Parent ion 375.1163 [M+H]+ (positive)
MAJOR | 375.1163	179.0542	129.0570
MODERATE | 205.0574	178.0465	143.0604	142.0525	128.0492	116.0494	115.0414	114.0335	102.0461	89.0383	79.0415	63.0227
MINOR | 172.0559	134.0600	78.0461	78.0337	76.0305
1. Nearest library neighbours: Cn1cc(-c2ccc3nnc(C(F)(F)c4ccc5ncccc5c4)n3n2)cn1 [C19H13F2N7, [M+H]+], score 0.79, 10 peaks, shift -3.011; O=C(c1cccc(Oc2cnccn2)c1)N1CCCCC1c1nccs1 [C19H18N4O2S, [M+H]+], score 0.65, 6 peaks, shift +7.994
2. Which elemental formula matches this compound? C20H12F2N6
3. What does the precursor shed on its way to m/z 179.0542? C10H6N5
4. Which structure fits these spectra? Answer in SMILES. c1cc(-c2ccncc2)nn2c(C(F)(F)c3ccc4ncccc4c3)nnc12
5. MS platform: Orbitrap ID-X, MSn scans merged into one pseudo-MS2
6. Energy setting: merged NCE 20/40/60
